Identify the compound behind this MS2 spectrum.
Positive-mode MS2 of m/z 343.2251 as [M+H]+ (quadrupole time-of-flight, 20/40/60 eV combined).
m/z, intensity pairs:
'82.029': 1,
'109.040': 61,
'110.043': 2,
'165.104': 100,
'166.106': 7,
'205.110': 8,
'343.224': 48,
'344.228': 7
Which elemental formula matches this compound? C18H26N6O. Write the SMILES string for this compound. CCCCn1ncc(C(=O)N2CCCC(c3ccnc(N)n3)C2)c1C.
